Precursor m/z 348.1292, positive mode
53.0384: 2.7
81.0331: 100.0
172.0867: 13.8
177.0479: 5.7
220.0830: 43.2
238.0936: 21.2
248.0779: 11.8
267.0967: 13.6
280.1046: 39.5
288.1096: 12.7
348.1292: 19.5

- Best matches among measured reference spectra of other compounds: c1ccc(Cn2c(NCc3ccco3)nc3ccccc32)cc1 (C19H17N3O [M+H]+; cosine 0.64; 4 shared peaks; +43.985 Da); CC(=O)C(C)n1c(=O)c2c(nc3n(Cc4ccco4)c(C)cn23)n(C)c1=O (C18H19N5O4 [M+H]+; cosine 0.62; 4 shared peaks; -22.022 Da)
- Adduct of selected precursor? [M+H]+
- Predicted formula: C15H17N5O5
- Interpreted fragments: 288.1096 C13H14N5O3+, 280.1046 C11H14N5O4+, 248.0779 C10H10N5O3+, 238.0936 C9H12N5O3+, 220.0830 C9H10N5O2+, 81.0331 C5H5O+
- Inferred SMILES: COC(=O)Cn1c(NCc2ccco2)nc2c1c(=O)n(C)c(=O)n2C
- Instrument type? Orbitrap ID-X
- Collision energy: NCE 30%
